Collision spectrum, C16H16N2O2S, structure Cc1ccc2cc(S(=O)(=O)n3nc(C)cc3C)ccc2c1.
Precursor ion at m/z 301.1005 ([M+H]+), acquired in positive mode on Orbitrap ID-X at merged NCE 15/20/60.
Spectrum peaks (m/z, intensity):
strong (>30%): 122.0396 123.0237 179.0616 205.0320 259.0879
medium (5-30%): 137.0506 169.0759 301.1007
